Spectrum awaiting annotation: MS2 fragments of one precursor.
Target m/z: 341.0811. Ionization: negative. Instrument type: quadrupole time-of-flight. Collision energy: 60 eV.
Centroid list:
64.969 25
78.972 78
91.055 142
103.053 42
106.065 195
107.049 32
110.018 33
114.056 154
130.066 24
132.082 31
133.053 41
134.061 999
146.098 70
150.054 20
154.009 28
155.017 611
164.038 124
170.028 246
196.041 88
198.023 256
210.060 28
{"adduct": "[M-H]-", "formula": "C14H18N2O6S", "smiles": "Cc1cc(C(N)=O)cc(S(=O)(=O)N2CCOCC2CC(=O)O)c1", "name": "2-[4-(3-carbamoyl-5-methylbenzenesulfonyl)morpholin-3-yl]acetic acid"}
